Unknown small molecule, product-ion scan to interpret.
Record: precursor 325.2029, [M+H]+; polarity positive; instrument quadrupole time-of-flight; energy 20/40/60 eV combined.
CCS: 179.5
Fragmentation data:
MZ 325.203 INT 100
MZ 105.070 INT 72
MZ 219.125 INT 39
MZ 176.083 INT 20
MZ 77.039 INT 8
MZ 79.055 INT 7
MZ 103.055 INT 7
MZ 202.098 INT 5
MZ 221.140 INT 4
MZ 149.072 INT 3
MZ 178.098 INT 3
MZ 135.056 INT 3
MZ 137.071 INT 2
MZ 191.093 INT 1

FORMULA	C19H24N4O
GROUPS	tertiary amine, aniline nitrogen, benzene ring, furan, pyrimidine
SMILES	c12nc(CN(CC)Cc3ccccc3C)nc(N)c1c(C)c(C)o2
